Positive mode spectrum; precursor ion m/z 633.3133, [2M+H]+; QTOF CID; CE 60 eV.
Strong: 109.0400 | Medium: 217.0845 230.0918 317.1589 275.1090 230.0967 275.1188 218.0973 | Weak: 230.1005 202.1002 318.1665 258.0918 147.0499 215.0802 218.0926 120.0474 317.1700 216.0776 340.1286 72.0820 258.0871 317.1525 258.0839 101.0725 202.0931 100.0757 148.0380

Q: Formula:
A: C16H20N4O3
Q: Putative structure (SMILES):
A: CC(C)NC(=O)COc1ccc(NC(=O)c2cnn(C)c2)cc1
